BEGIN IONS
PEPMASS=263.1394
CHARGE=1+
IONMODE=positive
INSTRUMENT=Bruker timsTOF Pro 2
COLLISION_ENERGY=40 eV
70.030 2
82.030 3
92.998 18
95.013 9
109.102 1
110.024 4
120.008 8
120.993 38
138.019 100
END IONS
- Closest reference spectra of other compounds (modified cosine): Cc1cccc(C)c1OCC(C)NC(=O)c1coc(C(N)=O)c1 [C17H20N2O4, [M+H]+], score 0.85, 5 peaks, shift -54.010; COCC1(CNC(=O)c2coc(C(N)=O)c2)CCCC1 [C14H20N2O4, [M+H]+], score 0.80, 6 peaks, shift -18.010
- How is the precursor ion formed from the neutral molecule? [M+H-H2O]+
- Possible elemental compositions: C14H20N2O4 (+1.4 ppm), C9H21ClN6O2 (+4.4 ppm), C8H21N6O3P (+5.0 ppm), C14H23ClF2O (+7.6 ppm), C14H20F4O (-8.4 ppm); 18 CHNOPSFCl formulas within 10 ppm
- Proposed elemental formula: C14H20N2O4
- Write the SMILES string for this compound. CC1(C)CCCC1(O)CNC(=O)c1cc(C(N)=O)co1
- Record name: N2-[(1-hydroxy-2,2-dimethylcyclopentyl)methyl]furan-2,4-dicarboxamide
